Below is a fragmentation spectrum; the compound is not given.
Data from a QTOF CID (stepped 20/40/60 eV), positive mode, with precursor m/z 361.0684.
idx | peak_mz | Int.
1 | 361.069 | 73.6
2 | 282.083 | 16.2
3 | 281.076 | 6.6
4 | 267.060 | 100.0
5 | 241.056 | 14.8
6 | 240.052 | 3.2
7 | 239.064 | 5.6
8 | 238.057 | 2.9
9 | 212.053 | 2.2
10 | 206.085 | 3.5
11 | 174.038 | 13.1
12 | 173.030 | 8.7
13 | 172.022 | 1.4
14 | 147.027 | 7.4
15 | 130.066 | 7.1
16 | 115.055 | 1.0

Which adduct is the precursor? [M+H]+. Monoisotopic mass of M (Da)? 360.0602. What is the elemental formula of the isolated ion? C17H17N2O3S2+. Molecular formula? C17H16N2O3S2. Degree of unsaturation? 11. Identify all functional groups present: aniline nitrogen; sulfonamide; benzene ring; furan; thiazole. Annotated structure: c1(-c2nc(-c3ccc4c(c3)CC(C)N4S(C)(=O)=O)cs2)ccoc1.
